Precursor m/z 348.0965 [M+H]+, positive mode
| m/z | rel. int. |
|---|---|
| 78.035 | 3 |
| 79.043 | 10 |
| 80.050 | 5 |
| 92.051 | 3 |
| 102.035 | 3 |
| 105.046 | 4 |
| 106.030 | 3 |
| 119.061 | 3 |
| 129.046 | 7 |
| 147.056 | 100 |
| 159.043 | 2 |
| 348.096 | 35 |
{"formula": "C17H12F3N3O2", "groups": "amide; benzene ring; pyridine; trifluoromethyl", "smiles": "O=C(NCc1cccc(C(F)(F)F)c1)c1cc(-c2cccnc2)on1", "name": "5-(pyridin-3-yl)-N-{[3-(trifluoromethyl)phenyl]methyl}-1,2-oxazole-3-carboxamide", "instrument": "Bruker timsTOF Pro 2", "collision_energy": "20/40/60 eV combined", "ccs": "194.2"}
